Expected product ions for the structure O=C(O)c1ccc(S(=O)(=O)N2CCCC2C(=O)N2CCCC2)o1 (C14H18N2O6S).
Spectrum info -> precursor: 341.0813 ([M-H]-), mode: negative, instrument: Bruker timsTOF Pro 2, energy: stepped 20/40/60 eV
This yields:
• 297.0920   100 = C13H17N2O4S-
• 226.0185   97 = C9H8NO4S-
• 233.1300   62
• 164.0704   21
• 253.1005   14 = C12H17N2O2S-
• 198.0224   14 = C8H8NO3S-
• 63.9629   10 = O2S-
• 92.9976   8 = C5HO2-
• 227.0831   7
• 231.0805   6 = C9H15N2O3S-
• 136.0750   5
• 162.0561   4
• 130.9796   4 = C4H3O3S-
• 199.0529   2
• 159.0474   2
